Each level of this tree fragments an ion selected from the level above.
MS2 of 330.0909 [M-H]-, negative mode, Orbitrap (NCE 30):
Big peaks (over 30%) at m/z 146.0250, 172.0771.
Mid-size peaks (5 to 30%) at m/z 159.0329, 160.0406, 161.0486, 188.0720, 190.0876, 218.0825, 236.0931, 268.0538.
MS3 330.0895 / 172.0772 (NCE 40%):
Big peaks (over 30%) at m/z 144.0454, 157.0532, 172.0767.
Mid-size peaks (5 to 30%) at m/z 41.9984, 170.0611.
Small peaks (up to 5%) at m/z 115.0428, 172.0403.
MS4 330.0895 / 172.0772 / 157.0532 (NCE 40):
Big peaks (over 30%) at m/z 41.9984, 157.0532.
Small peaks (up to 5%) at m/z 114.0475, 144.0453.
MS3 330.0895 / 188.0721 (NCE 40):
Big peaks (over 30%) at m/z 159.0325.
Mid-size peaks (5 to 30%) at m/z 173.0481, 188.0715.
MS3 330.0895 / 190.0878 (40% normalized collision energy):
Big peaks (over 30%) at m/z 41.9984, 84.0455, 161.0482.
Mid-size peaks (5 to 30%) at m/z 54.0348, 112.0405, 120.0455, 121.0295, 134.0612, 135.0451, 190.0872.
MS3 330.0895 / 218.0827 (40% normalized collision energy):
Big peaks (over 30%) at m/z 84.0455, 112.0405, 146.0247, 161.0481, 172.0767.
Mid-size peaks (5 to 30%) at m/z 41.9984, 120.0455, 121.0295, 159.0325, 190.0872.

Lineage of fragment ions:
C18H17ClNO3-, minus C7H7ClO2 gives C11H10NO-, minus CH3 gives C10H7NO-
C18H17ClNO3-, minus C7H7ClO gives C11H10NO2-
C18H17ClNO3-, minus C7H5ClO gives C11H12NO2-
C18H17ClNO3-, minus C6H5Cl gives C12H12NO3-
1. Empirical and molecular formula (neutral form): C18H18ClNO3
2. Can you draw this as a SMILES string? CCC(CO)NC(=O)c1ccccc1C(=O)c1ccc(Cl)cc1
